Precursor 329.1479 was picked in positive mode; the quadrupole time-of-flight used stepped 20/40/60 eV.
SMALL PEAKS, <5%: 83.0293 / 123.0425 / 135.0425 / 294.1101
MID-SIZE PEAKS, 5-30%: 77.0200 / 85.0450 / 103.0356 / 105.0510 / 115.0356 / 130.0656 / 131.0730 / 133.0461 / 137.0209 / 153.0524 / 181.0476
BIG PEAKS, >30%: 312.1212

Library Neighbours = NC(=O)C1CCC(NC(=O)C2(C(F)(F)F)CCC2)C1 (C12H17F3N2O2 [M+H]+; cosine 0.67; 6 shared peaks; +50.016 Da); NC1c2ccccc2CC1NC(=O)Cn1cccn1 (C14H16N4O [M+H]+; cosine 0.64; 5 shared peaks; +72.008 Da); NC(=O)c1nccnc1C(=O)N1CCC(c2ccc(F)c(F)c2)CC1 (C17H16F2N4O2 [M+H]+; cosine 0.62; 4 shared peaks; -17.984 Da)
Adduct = [M+H]+
Formula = C16H19F3N2O2
Smiles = NC1c2ccccc2CC1NC(=O)C1(C(F)(F)F)CCOCC1
